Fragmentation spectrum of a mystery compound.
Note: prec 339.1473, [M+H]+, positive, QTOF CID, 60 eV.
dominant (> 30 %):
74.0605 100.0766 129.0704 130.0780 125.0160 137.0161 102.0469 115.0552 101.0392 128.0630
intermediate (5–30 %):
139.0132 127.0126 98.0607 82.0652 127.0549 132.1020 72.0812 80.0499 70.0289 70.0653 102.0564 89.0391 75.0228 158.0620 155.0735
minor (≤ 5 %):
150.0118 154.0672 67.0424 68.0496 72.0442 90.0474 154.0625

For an [M+H]+ ion, the uncharged species has mass 339.1473 - 1.0073 = 338.1400 Da.
Accurate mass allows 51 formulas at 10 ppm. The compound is C17H23ClN2O3 (+0.9 ppm, 7 rings plus double bonds).
Assigned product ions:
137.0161 C8H6Cl+, loss of C9H18N2O3
130.0780 C10H10+, loss of C7H14ClN2O3
129.0704 C10H9+, loss of C7H15ClN2O3
125.0160 C7H6Cl+, loss of C10H18N2O3; chlorobenzyl
115.0552 C9H7+, loss of C8H17ClN2O3
102.0469 C8H6+, loss of C9H18ClN2O3
101.0392 C8H5+, loss of C9H19ClN2O3
100.0766 C5H10NO+, loss of C12H14ClNO2; methylene-morpholinium
74.0605 C3H8NO+, loss of C14H16ClNO2
Product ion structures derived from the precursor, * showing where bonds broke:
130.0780 *CC1(c2ccc(*)cc2)CC1
129.0704 *CC1(c2ccc(*)cc2)CC1
115.0552 *c1ccc(C2(*)CC2)cc1
100.0766 *CC1CN(*)CCO1
The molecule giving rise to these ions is COCC1CN(C(=O)NCC2(c3ccc(Cl)cc3)CC2)CCO1 (C17H23ClN2O3).
